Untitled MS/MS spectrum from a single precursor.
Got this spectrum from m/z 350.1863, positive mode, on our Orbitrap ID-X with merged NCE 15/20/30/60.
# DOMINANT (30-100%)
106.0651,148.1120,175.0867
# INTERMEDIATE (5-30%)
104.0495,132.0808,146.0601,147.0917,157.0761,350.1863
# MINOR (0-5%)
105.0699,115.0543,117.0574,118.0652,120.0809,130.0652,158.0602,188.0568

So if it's [M+H]+, the molecule itself is 350.1863 - 1.0073 = 349.1790 Da.
Neutral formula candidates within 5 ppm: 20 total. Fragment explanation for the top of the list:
C21H23N3O2 0.0 ppm, 100%
C18H24FN3O3 -3.3 ppm, 100%
C14H20FN9O +4.4 ppm, 100%
Fragment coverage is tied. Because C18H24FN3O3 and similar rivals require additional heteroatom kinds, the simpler C21H23N3O2 is chosen (0.0 ppm; RDBE 12).
Fragment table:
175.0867 C10H11N2O+, loss of C11H13NO
157.0761 C10H9N2+, loss of C11H15NO2
148.1120 C10H14N+, loss of C11H10N2O2
146.0601 C9H8NO+, loss of C12H16N2O
132.0808 C9H10N+, loss of C12H14N2O2
106.0651 C7H8N+, loss of C14H16N2O2
104.0495 C7H6N+, loss of C14H18N2O2
Output: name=7-{[2-(2-methyl-1,2,3,4-tetrahydroquinolin-1-yl)-2-oxoethyl]amino}-1,2,3,4-tetrahydroisoquinolin-1-one; formula=C21H23N3O2; smiles=CC1CCc2ccccc2N1C(=O)CNc1ccc2c(c1)C(=O)NCC2
